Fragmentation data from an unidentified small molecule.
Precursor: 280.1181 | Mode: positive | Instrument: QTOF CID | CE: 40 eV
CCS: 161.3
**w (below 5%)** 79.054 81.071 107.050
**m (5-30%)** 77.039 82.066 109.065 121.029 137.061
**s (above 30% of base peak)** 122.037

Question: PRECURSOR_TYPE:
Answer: [M+H]+
Question: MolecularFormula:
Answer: C14H17NO5
Question: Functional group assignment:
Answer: carboxylic acid, amide, methoxy, benzene ring
Question: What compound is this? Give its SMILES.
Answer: C1CCC1(NC(=O)COc1ccccc1OC)C(=O)O
